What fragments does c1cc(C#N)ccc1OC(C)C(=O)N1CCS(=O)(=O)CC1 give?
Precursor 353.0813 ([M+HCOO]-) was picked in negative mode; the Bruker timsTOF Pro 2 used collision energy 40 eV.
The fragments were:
{"MZ": [102.0336, 117.0466, 118.0310, 144.0455, 186.0410],
 "ab": [21, 24, 100, 47, 8],
 "annotation": ["C7H4N-", "", "C7H4NO-", "C9H6NO-", ""]}
Collision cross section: 179.3
